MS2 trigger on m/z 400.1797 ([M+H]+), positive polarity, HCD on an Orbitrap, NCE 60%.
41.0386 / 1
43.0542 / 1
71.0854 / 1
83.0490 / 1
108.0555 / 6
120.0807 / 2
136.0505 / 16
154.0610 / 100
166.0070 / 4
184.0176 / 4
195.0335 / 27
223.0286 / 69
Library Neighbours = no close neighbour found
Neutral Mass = 399.1729
Formula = C20H25N5O2S
Fragments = 223.0286 C8H7N4O2S+, 195.0335 C7H7N4OS+, 166.0070 C6H4N3OS+
Smiles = c1ccccc1N(C)C(=O)CSc1nc2cn(C)nc2c(=O)n1CCC(C)C
